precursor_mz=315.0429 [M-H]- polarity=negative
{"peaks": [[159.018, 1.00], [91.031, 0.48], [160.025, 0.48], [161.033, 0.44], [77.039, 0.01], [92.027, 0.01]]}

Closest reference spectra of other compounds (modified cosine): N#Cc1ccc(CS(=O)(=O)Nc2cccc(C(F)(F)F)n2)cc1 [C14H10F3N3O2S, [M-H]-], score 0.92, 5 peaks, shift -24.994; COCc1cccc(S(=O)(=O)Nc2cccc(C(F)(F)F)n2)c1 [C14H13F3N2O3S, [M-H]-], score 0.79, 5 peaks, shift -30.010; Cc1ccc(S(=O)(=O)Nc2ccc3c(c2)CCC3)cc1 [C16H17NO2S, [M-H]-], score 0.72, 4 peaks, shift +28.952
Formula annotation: C13H11F3N2O2S
Ion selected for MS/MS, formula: C13H10F3N2O2S-
Annotate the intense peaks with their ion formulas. 161.033 C6H4F3N2-; 159.018 C6H2F3N2-
Write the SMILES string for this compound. O=S(=O)(Cc1ccccc1)Nc1cccc(C(F)(F)F)n1
Identified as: 1-phenyl-N-[6-(trifluoromethyl)pyridin-2-yl]methanesulfonamide
MS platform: Bruker timsTOF Pro 2
CE: 40 eV
Collision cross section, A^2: 162.0
